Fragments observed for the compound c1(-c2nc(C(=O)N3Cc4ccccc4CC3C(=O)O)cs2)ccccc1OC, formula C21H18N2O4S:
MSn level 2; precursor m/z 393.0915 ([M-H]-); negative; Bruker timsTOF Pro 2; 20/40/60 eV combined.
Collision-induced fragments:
big peaks (above 30% of base peak): [349.103 [C20H17N2O2S-],393.092 [C21H17N2O4S-]]
mid-size peaks (5-30%): [118.030,182.061,190.033 [C10H8NOS-],216.049,301.099,317.076 [C19H13N2OS-],334.079 [C19H14N2O2S-],361.066 [C20H13N2O3S-],375.081 [C21H15N2O3S-]]
small peaks (below 5%): [166.033,175.010 [C9H5NOS-],204.011 [C10H6NO2S-]]
CCS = 202.1
